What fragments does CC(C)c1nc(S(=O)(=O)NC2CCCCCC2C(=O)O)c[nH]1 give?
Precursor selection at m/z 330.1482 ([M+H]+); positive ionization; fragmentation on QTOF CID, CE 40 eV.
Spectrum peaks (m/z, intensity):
m/z:67.054 int:13 ion:C5H7+, m/z:70.065 int:11 ion:C4H8N+, m/z:93.070 int:8 ion:C7H9+, m/z:95.086 int:100 ion:C7H11+, m/z:109.077 int:7 ion:C6H9N2+, m/z:123.081 int:34 ion:C8H11O+
m/z:129.048 int:5 ion:C5H9N2S+, m/z:173.039 int:72, m/z:175.034 int:5, m/z:190.065 int:8
Collision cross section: 176.1
